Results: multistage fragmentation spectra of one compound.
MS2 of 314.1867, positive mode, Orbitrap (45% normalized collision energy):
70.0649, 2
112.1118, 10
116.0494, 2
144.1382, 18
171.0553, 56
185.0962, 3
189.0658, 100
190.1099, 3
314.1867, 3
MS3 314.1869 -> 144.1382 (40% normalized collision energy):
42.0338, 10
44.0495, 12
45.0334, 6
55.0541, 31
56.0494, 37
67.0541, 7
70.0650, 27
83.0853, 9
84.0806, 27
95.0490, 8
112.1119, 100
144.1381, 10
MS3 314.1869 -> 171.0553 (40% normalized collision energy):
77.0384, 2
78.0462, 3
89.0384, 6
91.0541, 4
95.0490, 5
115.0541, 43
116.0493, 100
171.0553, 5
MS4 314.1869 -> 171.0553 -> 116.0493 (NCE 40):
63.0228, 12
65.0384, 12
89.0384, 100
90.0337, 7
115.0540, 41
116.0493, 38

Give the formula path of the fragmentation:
C18H24N3O2+ -(C10H6N2O)-> C8H18NO+
C18H24N3O2+ -(C8H17NO)-> C10H7N2O+ -(C2HNO)-> C8H6N+
Q: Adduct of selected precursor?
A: [M+H]+
Q: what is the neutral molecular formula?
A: C18H23N3O2
Q: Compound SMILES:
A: COCCC1CCN(C(=O)c2cc(-c3ccccc3)n[nH]2)CC1
Q: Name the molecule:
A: 4-(2-METHOXYETHYL)-1-(3-PHENYL-1H-PYRAZOLE-5-CARBONYL)PIPERIDINE
